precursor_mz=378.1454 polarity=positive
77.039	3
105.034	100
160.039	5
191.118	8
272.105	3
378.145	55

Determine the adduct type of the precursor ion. [M+H]+
What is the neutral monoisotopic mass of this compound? 377.1376
Possible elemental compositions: C21H19N3O4 (+1.5 ppm), C9H22F3N9S2 (-2.8 ppm), C14H16FN9O3 (+5.6 ppm); 107 CHNOPSFCl formulas within 10 ppm
Molecular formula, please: C21H19N3O4
The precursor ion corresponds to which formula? C21H20N3O4+
Identify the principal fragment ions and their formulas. 191.118 C11H15N2O+; 160.039 C9H6NO2+; 105.034 C7H5O+; 77.039 C6H5+
How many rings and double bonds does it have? 14
Structural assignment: O=C1c2ccccc2C(=O)N1CC(=O)N1CCN(C(=O)c2ccccc2)CC1
Library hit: 2-[2-(4-benzoylpiperazin-1-yl)-2-oxoethyl]-2,3-dihydro-1H-isoindole-1,3-dione
Instrument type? Bruker timsTOF Pro 2
Energy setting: 20 eV
Collision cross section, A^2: 187.4
